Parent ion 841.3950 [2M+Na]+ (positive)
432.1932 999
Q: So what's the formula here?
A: C21H24FN7O
Q: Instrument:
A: Bruker timsTOF Pro 2
Q: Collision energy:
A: 60 eV
Q: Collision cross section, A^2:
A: 281.5
